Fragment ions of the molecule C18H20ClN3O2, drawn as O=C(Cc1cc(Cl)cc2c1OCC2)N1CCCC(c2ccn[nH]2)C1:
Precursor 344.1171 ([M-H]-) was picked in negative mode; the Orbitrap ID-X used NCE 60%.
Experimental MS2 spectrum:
mz,intensity,formula
41.9980,2,CNO-
81.0452,29,C4H5N2-
148.0873,5,C8H10N3-
150.1030,100,C8H12N3-
157.0286,5,
193.0054,27,C10H6ClO2-
